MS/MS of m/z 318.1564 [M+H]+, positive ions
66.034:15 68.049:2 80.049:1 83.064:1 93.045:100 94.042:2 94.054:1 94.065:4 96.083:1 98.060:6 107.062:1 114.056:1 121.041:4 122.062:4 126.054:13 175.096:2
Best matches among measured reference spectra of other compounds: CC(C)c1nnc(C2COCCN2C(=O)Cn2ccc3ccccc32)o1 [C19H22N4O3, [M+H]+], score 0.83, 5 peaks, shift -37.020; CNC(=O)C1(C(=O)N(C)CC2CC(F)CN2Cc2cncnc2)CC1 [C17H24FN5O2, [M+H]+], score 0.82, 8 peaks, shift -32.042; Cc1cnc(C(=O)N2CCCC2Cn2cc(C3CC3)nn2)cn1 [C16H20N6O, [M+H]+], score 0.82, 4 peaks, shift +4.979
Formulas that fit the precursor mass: C15H19N5O3 (+1.1 ppm), C10H22F3N5OS (-1.9 ppm), C10H20ClN9O (+3.8 ppm), C9H21F2N5O5 (-6.2 ppm); 31 CHNOPSFCl formulas within 10 ppm
Provide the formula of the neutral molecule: C15H19N5O3
What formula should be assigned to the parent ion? C15H20N5O3+
Peak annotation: 126.054 C6H8NO2+, 121.041 C6H5N2O+, 98.060 C5H8NO+, 94.065 C6H8N+, 93.045 C5H5N2+, 66.034 C4H4N+
Which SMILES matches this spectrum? CNC(=O)C1CC(=O)N(C2CN(C(=O)c3cnc(C)cn3)C2)C1
Which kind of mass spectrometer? Bruker timsTOF Pro 2
Energy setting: 60 eV
Collision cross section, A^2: 169.9
